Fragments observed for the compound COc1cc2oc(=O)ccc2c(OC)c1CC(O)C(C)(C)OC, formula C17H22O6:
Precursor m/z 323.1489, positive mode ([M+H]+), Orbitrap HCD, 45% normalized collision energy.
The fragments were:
| mass/charge | Height |
| ---: | ---: |
| 205.0493 | 100 |
| 323.1484 | 74 |
| 235.0599 | 55 |
| 259.0960 | 31 |
| 220.0728 | 31 |
| 219.0649 | 28 |
| 291.1223 | 25 |
| 191.0699 | 17 |
